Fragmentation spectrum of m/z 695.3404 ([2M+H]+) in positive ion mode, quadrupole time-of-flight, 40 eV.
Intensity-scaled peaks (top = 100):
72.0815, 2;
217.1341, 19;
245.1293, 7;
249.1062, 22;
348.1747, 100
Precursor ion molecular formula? C36H51N6O4S2+
Which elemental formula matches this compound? C18H25N3O2S
Predicted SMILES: CN(C(=O)CNc1ccc(CC(=O)N2CCSCC2)cc1)C1CC1
